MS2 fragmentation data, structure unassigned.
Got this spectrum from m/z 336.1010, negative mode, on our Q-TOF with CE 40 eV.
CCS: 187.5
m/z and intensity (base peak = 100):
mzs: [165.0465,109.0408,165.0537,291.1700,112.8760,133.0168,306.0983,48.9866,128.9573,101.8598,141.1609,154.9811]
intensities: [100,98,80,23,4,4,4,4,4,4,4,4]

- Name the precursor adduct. [M-H]-
- Molecular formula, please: C17H20ClNO4
- Substance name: 2-{4-[1-(3-chlorophenyl)cyclobutanecarbonyl]morpholin-2-yl}acetic acid
- Structure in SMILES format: O=C(O)CC1CN(C(=O)C2(c3cccc(Cl)c3)CCC2)CCO1
